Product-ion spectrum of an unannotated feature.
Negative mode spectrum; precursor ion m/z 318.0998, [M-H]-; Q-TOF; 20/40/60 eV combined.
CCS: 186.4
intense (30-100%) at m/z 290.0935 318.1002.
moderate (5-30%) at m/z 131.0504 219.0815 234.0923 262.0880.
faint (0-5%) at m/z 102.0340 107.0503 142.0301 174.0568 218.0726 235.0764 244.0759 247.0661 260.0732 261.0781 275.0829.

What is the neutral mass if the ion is [M-H]-? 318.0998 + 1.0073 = 319.1071 Da.
How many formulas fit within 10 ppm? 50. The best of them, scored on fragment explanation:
C9H15ClFN9O -0.4 ppm, 99%
C17H13N5O2 +0.5 ppm, 100%
C14H14FN5O3 -3.1 ppm, 99%
C12H13F4N5O +4.6 ppm, 99%
C15H18N3O3P -4.7 ppm, 99%
Equal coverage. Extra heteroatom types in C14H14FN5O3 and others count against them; C17H13N5O2 stands (+0.5 ppm, RDBE 14).
Key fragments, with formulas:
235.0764 C16H11O2-, loss of CHN5
234.0923 C16H12NO-, loss of CN4O
142.0301 C9H4NO-, loss of C8H8N4O
131.0504 C9H7O-, loss of C8H5N5O
Bond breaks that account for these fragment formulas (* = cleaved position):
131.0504 *c1cc2cccc(C)c2o1
Solution: 7-methyl-N-[3-(1H-1,2,3,4-tetrazol-5-yl)phenyl]-1-benzofuran-2-carboxamide (C17H13N5O2), SMILES n1nnc(-c2cccc(NC(=O)c3cc4cccc(C)c4o3)c2)[nH]1.
